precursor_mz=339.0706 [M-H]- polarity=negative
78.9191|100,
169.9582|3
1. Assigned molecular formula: C15H21BrN2O2
2. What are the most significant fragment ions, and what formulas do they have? 78.9191 Br-
3. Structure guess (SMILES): CC1OCCCC1C(=O)NCCNc1cccc(Br)c1
4. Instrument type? Bruker timsTOF Pro 2
5. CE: 60 eV
6. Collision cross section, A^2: 175.4
